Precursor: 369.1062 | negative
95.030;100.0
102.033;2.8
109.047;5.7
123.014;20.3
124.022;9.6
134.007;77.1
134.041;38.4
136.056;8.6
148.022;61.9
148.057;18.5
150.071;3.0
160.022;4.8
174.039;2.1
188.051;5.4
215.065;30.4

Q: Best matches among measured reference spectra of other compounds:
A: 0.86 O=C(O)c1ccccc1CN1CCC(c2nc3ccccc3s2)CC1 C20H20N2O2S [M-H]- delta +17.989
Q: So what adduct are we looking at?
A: [M-H]-
Q: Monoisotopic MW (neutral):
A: 370.1151
Q: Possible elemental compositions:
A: C12H20F6N2O2S (-4.0 ppm), C11H23Cl2F3N4O2 (-4.2 ppm), C20H19FN2O2S (-4.5 ppm), C9H22ClF3N6O2S (-8.3 ppm); 124 CHNOPSFCl formulas within 10 ppm
Q: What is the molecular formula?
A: C20H19FN2O2S
Q: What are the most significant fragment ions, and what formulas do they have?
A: 148.022 C8H6NS-, 134.007 C7H4NS-, 95.030 C6H4F-
Q: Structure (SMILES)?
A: C(c1ccc(F)cc1C(=O)O)N1CCC(c2nc3ccccc3s2)CC1
Q: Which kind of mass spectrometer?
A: Bruker timsTOF Pro 2
Q: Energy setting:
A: 60 eV
Q: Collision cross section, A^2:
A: 196.8
